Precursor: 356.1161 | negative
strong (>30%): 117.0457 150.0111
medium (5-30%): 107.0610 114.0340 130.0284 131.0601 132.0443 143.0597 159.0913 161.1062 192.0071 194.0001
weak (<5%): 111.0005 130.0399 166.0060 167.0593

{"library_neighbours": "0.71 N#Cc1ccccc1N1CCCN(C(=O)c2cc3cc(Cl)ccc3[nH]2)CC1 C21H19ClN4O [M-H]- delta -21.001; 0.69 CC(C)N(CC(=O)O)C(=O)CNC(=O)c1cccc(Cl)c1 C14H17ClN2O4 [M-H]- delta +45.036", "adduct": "[M-H]-", "formula": "C19H20ClN3O2", "precursor_ion": "C19H19ClN3O2-", "fragments": "194.0001 C9H5ClNO2-, 161.1062 C10H13N2-, 159.0913 C10H11N2-, 150.0111 C8H5ClN-, 130.0284 C8H4NO-, 117.0457 C7H5N2-, 114.0340 C8H4N-, 107.0610 C6H7N2-", "smiles": "O=C(CNC(=O)c1cccc(Cl)c1)Nc1ccccc1N1CCCC1", "name": "2-[(3-chlorophenyl)formamido]-N-[2-(pyrrolidin-1-yl)phenyl]acetamide", "instrument": "Bruker timsTOF Pro 2", "collision_energy": "60 eV", "ccs": "183.0"}
